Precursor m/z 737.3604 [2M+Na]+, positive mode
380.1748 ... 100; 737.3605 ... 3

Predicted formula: C20H24FN3O2. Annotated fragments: 380.1748 C20H24FN3NaO2+. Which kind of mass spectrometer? Bruker timsTOF Pro 2. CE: 20 eV. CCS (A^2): 263.2.
